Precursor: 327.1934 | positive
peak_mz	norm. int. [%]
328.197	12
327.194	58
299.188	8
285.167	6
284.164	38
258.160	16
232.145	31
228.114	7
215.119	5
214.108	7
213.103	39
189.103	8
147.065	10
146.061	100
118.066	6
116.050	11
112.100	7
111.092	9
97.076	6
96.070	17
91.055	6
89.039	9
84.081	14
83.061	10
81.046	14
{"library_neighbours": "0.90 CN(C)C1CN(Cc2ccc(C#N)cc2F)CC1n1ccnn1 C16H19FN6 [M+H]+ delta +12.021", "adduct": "[M+H]+", "formula": "C17H22N6O", "precursor_ion": "C17H23N6O+", "fragments": "284.164 C16H20N4O+; 258.160 C15H20N3O+; 232.145 C13H18N3O+; 213.103 C13H13N2O+; 146.061 C9H8NO+; 96.070 C5H8N2+; 84.081 C5H10N+; 81.046 C4H5N2+", "name": "4-{[(3R,4S)-3-(dimethylamino)-4-(1H-1,2,3-triazol-1-yl)pyrrolidin-1-yl]methyl}-2-methoxybenzonitrile", "smiles": "COc1cc(CN2CC(N(C)C)C(n3ccnn3)C2)ccc1C#N", "instrument": "Bruker timsTOF Pro 2", "collision_energy": "20/40/60 eV combined", "ccs": "185.0"}
